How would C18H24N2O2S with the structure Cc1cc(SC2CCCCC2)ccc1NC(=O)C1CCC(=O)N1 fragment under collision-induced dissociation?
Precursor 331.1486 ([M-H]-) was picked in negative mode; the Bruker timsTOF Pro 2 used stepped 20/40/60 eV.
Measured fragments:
**large** 164.018 331.149
**medium** 136.023 248.063
